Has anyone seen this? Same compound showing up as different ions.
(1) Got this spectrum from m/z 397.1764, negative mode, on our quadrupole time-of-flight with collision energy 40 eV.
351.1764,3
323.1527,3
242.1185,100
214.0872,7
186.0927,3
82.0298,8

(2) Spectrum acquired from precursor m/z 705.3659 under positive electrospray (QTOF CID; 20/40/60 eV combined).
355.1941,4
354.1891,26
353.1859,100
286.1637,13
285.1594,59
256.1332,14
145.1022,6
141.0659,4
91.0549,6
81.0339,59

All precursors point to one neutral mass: 352.1782 from 397.1764 as [M+HCOO]-; 352.1793 from 705.3659 as [2M+H]+.
1. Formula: C21H24N2O3
2. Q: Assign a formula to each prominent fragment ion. from the [2M+H]+ precursor, 353.1859 C21H25N2O3+, 285.1594 C17H21N2O2+, 256.1332 C16H18NO2+, 145.1022 C11H13+, 81.0339 C5H5O+
3. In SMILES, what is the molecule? O=C(NCC1(c2ccccc2)CCC1)C1CC(=O)N(Cc2ccco2)C1
